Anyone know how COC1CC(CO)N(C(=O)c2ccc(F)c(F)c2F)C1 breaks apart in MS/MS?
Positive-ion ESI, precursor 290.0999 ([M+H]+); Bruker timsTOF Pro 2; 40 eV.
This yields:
|MZ|Abundance|ion|
|-----|-----|-----|
|159.0061|100|C7H2F3O+|
|131.0109|10|C6H2F3+|
|145.0271|2||
Collision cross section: 157.8
